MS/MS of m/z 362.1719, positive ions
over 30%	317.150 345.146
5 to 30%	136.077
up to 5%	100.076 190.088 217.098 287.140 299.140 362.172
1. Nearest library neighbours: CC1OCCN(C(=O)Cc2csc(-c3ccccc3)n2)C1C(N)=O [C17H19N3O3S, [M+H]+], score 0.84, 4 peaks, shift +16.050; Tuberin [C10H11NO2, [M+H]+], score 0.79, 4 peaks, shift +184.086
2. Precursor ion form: [M+H]+
3. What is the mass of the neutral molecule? 361.1638
4. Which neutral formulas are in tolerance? C10H25ClFN7O4 (+1.6 ppm), C18H23N3O5 (+2.4 ppm), C16H20FN7O2 (-4.5 ppm); 63 CHNOPSFCl formulas within 10 ppm
5. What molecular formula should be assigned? C18H23N3O5
6. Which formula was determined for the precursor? C18H24N3O5+
7. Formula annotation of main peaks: 345.146 C18H21N2O5+; 317.150 C17H21N2O4+; 136.077 C8H10NO+
8. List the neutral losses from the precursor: H3N (ammonia) to 345.146; CH3NO (formamide (or NH3 + CO)) to 317.150
9. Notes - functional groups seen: amide, lactam, methoxy, benzene ring
10. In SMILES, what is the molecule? COc1ccccc1N1CC(C(=O)NC2(C(N)=O)CCOCC2)CC1=O
11. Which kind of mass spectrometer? Bruker timsTOF Pro 2
12. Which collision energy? 20 eV
13. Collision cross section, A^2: 184.9
